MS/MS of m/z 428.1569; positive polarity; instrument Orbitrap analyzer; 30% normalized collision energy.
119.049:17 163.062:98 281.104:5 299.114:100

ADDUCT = [M+H]+
CANDIDATE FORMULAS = C20H21N5O6 (+1.0 ppm), C13H24ClF2N9OS (+3.5 ppm), C14H23F2N5O8 (-4.3 ppm); 93 CHNOPSFCl formulas within 5 ppm
FORMULA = C20H21N5O6
FRAGMENTS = 281.104 C15H13N4O2+; 163.062 C7H7N4O+; 119.049 C8H7O+
SMILES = C(Cc1ccc(C(=O)NC(CCC(=O)O)C(=O)O)cc1)c1c[nH]c2[nH]c(N)nc(=O)c12
NAME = (2S)-2-[[4-[2-(4-hydroxy-2-imino-1,7-dihydropyrrolo[2,3-d]pyrimidin-5-yl)ethyl]benzoyl]amino]pentanedioic acid
